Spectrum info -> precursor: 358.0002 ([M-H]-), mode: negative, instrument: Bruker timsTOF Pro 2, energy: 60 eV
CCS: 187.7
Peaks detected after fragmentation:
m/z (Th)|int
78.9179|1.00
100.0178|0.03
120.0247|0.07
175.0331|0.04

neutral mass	359.0070
formula	C16H11BrFN3O
precursor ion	C16H10BrFN3O-
diagnostic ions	78.9179 = bromide
smiles	c1(C(=O)Nc2cnn(-c3ccccc3F)c2)cccc(Br)c1
